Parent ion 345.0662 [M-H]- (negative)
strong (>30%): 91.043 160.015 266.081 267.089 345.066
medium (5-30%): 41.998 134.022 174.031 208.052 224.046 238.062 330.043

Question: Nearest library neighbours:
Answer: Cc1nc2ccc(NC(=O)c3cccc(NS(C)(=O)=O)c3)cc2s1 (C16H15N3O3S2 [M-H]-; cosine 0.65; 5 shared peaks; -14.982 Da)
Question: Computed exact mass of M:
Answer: 346.0736
Question: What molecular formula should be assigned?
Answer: C15H14N4O4S
Question: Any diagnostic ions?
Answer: 41.998 = cyanate
Question: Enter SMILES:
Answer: Cc1noc2ncc(NC(=O)c3cccc(NS(C)(=O)=O)c3)cc12
Question: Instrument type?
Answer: Orbitrap ID-X, MSn scans merged into one pseudo-MS2
Question: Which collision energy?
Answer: NCE 20/30/40/45/60 merged
